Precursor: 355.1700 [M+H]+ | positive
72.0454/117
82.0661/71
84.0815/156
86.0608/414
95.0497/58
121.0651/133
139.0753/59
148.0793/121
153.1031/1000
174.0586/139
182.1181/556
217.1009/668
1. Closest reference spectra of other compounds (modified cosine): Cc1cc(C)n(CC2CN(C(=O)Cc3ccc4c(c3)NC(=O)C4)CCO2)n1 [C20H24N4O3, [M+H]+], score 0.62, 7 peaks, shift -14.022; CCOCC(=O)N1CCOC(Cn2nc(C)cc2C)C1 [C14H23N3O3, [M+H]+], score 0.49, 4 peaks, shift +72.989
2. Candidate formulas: C14H27FN2O5S (+0.7 ppm), C10H26N8O2S2 (+2.0 ppm), C17H26N2O4S (+3.9 ppm), C12H24F2N6O2S (-6.3 ppm), C22H26O2S (-7.4 ppm); 58 CHNOPSFCl formulas within 10 ppm
3. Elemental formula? C17H26N2O4S
4. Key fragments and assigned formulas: 182.1181 C10H16NO2+, 153.1031 C8H13N2O+, 86.0608 C4H8NO+
5. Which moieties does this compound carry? urea; morpholine; furan
6. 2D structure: CCc1ccc(C2COCCN2C(=O)NCC2(S(C)=O)CCC2)o1
7. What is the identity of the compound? 3-(5-ethylfuran-2-yl)-N-[(1-methanesulfinylcyclobutyl)methyl]morpholine-4-carboxamide
8. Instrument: Bruker timsTOF Pro 2
9. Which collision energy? 20/40/60 eV combined
10. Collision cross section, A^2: 180.1
